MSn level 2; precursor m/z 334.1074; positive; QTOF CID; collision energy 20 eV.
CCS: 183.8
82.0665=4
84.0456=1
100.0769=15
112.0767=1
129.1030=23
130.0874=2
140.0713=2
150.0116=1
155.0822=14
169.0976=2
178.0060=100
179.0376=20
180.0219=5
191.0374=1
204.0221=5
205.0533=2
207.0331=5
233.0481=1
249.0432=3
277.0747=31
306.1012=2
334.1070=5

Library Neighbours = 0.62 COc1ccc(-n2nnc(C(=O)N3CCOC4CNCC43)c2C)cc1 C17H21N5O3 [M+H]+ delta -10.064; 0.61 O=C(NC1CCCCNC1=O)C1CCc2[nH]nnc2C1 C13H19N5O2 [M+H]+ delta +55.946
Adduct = [M+H]+
Formula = C15H16ClN5O2
Precursor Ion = C15H17ClN5O2+
Smiles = c1(C(=O)N2CC(C(=O)NCC)C2)cn(-c2cccc(Cl)c2)nn1
